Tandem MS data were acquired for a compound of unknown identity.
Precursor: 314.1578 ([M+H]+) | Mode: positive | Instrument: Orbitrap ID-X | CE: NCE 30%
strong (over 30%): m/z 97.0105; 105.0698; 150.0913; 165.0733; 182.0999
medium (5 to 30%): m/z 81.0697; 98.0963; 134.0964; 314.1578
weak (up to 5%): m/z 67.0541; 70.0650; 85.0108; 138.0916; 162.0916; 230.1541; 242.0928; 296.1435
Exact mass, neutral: 313.1500. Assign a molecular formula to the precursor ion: C19H24NOS+. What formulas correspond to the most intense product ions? 165.0733 C10H13S+; 105.0698 C8H9+; 97.0105 C5H5S+. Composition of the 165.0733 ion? C10H13S+. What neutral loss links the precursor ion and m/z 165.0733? C9H11NO. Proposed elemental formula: C19H23NOS. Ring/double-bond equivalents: 9. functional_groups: amide; benzene ring; thiophene. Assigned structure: Cc1cccc(CC(=O)NCC2(c3ccsc3)CCCC2)c1.
